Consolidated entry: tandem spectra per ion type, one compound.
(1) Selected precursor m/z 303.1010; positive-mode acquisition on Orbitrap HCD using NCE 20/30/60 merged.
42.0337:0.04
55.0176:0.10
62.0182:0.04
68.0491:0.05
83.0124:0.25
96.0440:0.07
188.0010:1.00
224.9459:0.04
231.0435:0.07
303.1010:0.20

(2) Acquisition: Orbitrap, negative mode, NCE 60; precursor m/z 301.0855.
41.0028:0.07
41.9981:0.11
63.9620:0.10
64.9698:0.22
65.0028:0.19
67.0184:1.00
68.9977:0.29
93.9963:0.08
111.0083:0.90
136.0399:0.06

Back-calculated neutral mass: 302.0937 from 303.1010 as [M+H]+, 302.0928 from 301.0855 as [M-H]-.
formula	C12H18N2O5S
fragments	from the [M+H]+ precursor, 231.0435 C8H11N2O4S+; 188.0010 C6H6NO4S+; 96.0440 C5H6NO+; 83.0124 C4H3O2+; 55.0176 C3H3O+
smiles	CCC1COCCN1C(=O)c1coc(S(=O)(=O)NC)c1
